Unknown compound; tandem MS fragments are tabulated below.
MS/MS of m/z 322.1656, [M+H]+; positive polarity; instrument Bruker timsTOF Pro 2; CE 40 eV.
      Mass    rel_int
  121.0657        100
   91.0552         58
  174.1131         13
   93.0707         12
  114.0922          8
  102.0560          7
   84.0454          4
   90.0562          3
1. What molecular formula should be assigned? C17H23NO5
2. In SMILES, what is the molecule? COc1ccccc1CC(=O)N(CCC(=O)O)C1CCOCC1
